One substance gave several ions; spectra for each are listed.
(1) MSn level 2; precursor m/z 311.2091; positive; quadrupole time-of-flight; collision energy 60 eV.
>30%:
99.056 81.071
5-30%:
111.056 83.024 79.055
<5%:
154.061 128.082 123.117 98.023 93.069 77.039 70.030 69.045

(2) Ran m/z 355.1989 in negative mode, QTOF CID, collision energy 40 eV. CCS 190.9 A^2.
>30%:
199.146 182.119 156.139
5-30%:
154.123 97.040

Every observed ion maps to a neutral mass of 310.2018 from 311.2091 as [M+H]+, 310.2007 from 355.1989 as [M+HCOO]-.
formula	C15H26N4O3
fragments	from the [M+H]+ precursor, 111.056 C5H7N2O+, 99.056 C4H7N2O+, 83.024 C3H3N2O+, 81.071 C6H9+, 79.055 C6H7+
smiles	O=C(NCCc1nc(C)no1)NC(C)(CO)C1CCCCC1
